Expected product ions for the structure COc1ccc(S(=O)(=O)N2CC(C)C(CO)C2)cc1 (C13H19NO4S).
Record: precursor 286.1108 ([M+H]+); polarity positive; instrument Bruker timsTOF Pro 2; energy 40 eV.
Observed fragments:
[77.0386,100]
[79.0545,10]
[84.0807,4]
[92.0260,44]
[95.0494,6]
[96.0814,10]
[98.0963,3]
[107.0498,97]
[114.0918,9]
[123.0446,48]
[171.0112,17]
